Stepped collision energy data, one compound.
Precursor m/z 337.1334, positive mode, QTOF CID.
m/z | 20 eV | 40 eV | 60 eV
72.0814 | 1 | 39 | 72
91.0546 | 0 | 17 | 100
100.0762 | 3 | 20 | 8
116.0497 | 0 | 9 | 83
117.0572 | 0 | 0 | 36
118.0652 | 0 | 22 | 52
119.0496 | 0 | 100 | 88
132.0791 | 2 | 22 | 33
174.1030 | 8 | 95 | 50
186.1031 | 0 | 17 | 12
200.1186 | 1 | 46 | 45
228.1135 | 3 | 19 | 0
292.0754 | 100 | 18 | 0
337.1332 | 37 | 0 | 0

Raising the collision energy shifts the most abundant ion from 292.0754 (C13H14N3O3S+) to 91.0546 (C7H7+).
{"adduct": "[M+H]+", "fragments": "292.0754 C13H14N3O3S+; 174.1030 C10H12N3+; 100.0762 C5H10NO+; 91.0546 C7H7+; 72.0814 C4H10N+", "formula": "C15H20N4O3S", "smiles": "Cc1ccccc1-c1nnc(S(=O)(=O)C(C)C(=O)N(C)C)n1C"}
